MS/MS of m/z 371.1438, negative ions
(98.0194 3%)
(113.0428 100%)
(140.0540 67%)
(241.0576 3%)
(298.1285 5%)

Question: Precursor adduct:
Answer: [M-H]-
Question: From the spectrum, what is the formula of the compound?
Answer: C20H24N2O3S
Question: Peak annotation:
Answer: 298.1285 C18H20NOS-, 140.0540 C7H10NS-
Question: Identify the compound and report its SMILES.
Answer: c1nc(C(C)(C)C)c(C(=O)N2CCC(C(=O)O)(c3ccccc3)CC2)s1
Question: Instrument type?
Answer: Bruker timsTOF Pro 2
Question: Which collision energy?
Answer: 40 eV
Question: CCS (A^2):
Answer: 194.8
